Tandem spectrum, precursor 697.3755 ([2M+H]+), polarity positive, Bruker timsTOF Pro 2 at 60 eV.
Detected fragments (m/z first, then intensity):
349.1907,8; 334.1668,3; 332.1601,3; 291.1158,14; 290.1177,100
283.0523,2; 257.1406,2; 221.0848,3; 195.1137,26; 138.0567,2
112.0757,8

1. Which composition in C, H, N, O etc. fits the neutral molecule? C14H28N4O4S
2. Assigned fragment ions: 112.0757 C6H10NO+
3. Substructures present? amide, sulfonamide, urea, piperidine
4. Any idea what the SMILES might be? CC(C)N(CCCNC(=O)C1CCCN(C(N)=O)C1)S(C)(=O)=O
